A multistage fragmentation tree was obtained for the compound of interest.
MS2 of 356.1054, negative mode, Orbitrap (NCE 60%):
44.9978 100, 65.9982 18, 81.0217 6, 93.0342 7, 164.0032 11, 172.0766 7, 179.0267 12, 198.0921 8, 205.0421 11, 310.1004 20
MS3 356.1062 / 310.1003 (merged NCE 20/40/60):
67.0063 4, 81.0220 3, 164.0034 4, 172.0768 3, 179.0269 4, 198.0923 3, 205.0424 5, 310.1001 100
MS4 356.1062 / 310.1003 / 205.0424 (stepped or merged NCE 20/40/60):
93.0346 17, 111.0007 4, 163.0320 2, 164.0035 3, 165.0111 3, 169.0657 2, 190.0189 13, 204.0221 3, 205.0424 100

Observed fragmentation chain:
C20H19ClNO3-, minus CH2O2 gives C19H17ClNO-, minus C7H7N gives C12H10ClO-
PRECURSOR_TYPE:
[M+HCOO]-
Chemical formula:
C19H18ClNO
Structural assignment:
O=C1C=C(NCc2ccccc2)CC(c2ccc(Cl)cc2)C1
